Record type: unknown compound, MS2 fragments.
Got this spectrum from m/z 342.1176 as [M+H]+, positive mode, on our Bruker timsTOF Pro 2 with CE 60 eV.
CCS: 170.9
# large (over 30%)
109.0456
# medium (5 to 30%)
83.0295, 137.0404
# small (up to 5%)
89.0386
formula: C16H20FNO4S
smiles: O=C(CS(=O)Cc1cc(F)cc2c1OCOC2)NC1CCCC1
